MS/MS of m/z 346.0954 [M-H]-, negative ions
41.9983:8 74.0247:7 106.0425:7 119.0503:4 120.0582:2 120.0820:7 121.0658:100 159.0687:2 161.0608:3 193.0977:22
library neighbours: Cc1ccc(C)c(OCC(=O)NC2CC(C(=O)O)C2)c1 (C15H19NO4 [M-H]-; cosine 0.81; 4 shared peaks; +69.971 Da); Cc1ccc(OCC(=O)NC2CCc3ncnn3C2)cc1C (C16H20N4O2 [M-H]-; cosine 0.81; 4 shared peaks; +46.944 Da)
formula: C17H18ClN3O3
smiles: Cc1cccc(OCC(=O)NNC(=O)Nc2cccc(Cl)c2)c1C
instrument: Orbitrap ID-X, MSn scans merged into one pseudo-MS2
collision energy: stepped or merged NCE 20/30/40/60
